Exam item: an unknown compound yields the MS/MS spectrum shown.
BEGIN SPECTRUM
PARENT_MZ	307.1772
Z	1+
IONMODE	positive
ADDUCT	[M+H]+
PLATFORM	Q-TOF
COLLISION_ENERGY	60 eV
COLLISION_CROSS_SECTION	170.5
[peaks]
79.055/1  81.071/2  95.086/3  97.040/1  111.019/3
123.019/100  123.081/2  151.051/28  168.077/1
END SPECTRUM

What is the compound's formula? C15H22N4O3. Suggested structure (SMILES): NC(=O)CC1(NC(=O)c2cnn3c2OCCC3)CCCCC1. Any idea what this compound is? N-[1-(carbamoylmethyl)cyclohexyl]-5H,6H,7H-pyrazolo[3,2-b][1,3]oxazine-3-carboxamide.
